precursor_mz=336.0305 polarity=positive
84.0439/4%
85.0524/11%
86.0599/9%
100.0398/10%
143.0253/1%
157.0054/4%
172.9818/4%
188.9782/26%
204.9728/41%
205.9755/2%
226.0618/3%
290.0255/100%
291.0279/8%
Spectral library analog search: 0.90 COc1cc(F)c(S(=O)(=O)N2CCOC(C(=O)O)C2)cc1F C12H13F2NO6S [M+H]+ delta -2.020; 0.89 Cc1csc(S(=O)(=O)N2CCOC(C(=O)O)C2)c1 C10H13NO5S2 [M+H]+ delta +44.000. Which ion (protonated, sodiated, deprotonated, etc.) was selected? [M+H]+. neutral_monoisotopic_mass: 335.0230. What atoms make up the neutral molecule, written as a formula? C12H14ClNO6S. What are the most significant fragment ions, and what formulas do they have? 290.0255 C11H13ClNO4S+; 204.9728 C7H6ClO3S+; 188.9782 C7H6ClO2S+; 100.0398 C4H6NO2+; 85.0524 C4H7NO+. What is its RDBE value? 6. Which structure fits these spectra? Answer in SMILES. COc1cc(Cl)ccc1S(=O)(=O)N1CCOCC1C(=O)O. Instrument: Bruker timsTOF Pro 2. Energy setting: 20 eV. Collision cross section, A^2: 164.6.
